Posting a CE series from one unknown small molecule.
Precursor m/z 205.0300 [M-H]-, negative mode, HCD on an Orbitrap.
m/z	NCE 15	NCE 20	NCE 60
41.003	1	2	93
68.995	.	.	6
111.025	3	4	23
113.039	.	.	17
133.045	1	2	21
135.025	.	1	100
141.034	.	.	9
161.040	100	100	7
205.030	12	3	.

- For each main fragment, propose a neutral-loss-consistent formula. 161.040 C10H6FO-; 133.045 C9H6F-; 113.039 C9H5-; 111.025 C6H4FO-
- Deduce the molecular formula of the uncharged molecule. C11H7FO3
- Give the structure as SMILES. O=C(O)c1cc(F)ccc1-c1ccoc1
